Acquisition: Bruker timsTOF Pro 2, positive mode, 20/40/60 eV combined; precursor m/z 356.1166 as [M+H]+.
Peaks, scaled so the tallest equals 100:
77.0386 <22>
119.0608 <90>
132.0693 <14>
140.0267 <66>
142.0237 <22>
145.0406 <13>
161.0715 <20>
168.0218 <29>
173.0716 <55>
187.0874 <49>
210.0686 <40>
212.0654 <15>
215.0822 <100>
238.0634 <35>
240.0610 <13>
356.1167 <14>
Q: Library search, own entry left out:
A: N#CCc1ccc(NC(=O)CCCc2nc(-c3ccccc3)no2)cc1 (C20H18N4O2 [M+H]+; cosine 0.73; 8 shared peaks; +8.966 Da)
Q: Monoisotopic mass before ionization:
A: 355.1088
Q: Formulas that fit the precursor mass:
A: C10H20F3NO9 (+0.9 ppm), C19H18ClN3O2 (+1.6 ppm), C14H19Cl2N7 (+4.0 ppm), C13H17N5O7 (-9.8 ppm), C9H22ClN9S2 (-9.8 ppm); 85 CHNOPSFCl formulas within 10 ppm
Q: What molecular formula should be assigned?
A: C19H18ClN3O2
Q: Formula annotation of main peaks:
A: 215.0822 C12H11N2O2+, 210.0686 C11H13ClNO+, 187.0874 C11H11N2O+, 173.0716 C10H9N2O+, 168.0218 C8H7ClNO+, 140.0267 C7H7ClN+, 119.0608 C7H7N2+, 77.0386 C6H5+
Q: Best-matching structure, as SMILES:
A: Cc1cc(Cl)ccc1NC(=O)CCCc1nc(-c2ccccc2)no1
